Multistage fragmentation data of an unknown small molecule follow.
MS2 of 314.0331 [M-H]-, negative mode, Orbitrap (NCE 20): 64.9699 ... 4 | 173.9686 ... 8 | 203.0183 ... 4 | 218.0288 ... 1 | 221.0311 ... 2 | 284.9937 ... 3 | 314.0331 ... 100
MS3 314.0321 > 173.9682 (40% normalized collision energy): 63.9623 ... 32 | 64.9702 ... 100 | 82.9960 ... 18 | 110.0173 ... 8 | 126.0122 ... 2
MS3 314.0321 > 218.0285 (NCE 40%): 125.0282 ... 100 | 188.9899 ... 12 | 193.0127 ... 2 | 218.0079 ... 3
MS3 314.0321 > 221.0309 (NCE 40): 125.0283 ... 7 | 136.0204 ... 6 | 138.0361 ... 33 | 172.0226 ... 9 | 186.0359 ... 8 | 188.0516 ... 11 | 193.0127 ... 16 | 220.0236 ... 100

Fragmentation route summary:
C13H13FNO3S2- -(C8H9FO)-> C5H4NO2S2-
Which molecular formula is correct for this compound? C13H14FNO3S2. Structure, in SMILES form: CCOc1ccc(S(=O)(=O)NCc2ccsc2)cc1F.
